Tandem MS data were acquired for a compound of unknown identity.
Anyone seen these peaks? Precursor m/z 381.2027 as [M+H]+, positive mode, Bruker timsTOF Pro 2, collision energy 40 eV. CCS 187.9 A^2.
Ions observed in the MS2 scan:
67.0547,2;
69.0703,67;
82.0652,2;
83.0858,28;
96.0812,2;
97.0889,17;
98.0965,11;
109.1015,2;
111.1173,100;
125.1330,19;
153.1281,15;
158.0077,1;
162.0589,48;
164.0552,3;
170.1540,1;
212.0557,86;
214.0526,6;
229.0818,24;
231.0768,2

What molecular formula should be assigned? C17H30F2N2O3S
Proposed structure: CC1(C)CCCCC1CC(=O)NCC1CCN(S(=O)(=O)C(F)F)CC1
Common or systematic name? N-[(1-difluoromethanesulfonylpiperidin-4-yl)methyl]-2-(2,2-dimethylcyclohexyl)acetamide
